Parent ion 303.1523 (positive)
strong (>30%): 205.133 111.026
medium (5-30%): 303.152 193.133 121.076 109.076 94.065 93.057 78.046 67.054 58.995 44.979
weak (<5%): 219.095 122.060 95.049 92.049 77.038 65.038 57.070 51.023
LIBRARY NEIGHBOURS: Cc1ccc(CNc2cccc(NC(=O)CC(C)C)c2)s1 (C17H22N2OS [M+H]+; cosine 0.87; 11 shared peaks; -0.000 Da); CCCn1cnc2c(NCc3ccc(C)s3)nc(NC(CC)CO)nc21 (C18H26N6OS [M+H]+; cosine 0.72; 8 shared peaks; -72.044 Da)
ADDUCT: [M+H]+
CANDIDATE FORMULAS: C17H22N2OS (-0.9 ppm), C13H25ClF2O3 (-3.3 ppm), C19H23ClO (+4.2 ppm), C10H19FN8S (+4.2 ppm), C14H23FN2O2S (-4.6 ppm); 16 CHNOPSFCl formulas within 5 ppm
FORMULA: C17H22N2OS
RDBE: 8
SMILES: CCCCC(=O)Nc1ccc(NCc2ccc(C)s2)cc1
INSTRUMENT: Orbitrap ID-X, MSn scans merged into one pseudo-MS2
COLLISION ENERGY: NCE 20/30/40/60 merged
